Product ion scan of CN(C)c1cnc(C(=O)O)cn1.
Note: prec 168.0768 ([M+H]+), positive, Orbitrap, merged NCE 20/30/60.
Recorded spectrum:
42.034 / 9% C2H4N+
53.026 / 3%
54.034 / 4%
68.049 / 3%
80.037 / 88% C4H4N2+
95.060 / 100%
140.082 / 33% C6H10N3O+
150.066 / 35% C7H8N3O+
168.077 / 73% C7H10N3O2+
